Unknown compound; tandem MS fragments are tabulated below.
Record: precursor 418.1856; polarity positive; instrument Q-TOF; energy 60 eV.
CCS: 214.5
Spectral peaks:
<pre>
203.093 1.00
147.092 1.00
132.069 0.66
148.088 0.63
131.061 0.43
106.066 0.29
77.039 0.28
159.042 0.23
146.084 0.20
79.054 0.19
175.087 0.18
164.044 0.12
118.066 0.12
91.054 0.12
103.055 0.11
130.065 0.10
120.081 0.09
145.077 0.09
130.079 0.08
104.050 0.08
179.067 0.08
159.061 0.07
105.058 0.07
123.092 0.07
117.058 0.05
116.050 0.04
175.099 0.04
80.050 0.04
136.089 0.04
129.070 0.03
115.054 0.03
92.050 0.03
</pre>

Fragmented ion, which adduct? [M+H]+. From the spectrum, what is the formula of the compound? C21H22F3N5O. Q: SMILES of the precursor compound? FC(F)(F)c1cccc(C2CC(NC(=O)c3cc(-c4c(C)nn(C)c4C)n[nH]3)C2)c1. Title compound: 1',3',5'-trimethyl-N-[(1r,3r)-3-[3-(trifluoromethyl)phenyl]cyclobutyl]-1H,1'H-[3,4'-bipyrazole]-5-carboxamide.
